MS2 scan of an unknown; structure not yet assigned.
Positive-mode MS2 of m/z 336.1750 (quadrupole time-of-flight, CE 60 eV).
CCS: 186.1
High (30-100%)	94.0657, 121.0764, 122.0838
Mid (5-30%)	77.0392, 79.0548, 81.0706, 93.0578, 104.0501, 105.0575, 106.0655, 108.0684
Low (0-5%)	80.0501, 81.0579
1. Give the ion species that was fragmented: [M+H]+
2. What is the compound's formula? C17H25N3O2S
3. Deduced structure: CCCS(=O)(=O)Nc1cccc(NC2CCCC(C#N)C2)c1C
